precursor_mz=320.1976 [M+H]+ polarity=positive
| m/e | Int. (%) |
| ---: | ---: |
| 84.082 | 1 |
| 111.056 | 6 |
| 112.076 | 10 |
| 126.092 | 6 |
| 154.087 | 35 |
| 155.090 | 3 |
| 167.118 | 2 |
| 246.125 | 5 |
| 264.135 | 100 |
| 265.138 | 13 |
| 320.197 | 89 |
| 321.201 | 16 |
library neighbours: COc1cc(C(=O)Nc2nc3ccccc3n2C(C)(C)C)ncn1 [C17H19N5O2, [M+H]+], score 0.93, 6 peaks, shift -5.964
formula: C17H25N3O3
fragments: 264.135 C13H18N3O3+; 246.125 C13H16N3O2+; 154.087 C8H12NO2+; 126.092 C7H12NO+; 112.076 C6H10NO+; 111.056 C5H7N2O+
rdbe: 7
smiles: CC(=O)N1CCCC(C(=O)Nc2ccc(OCC(C)C)nc2)C1
name: 1-acetyl-N-[6-(2-methylpropoxy)pyridin-3-yl]piperidine-3-carboxamide
instrument: Bruker timsTOF Pro 2
collision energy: 20 eV
ccs: 182.1
